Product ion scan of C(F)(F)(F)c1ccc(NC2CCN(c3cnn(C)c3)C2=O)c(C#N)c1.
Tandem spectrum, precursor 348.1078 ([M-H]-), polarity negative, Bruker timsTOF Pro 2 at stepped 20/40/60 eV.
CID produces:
164.032 7 C9H4F2N-
170.023 11 C8H3F3N-
170.026 9
184.042 5
185.034 5 C8H4F3N2-
190.034 5
211.049 57 C10H6F3N2-
348.108 100 C16H13F3N5O-
CCS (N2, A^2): 191.6
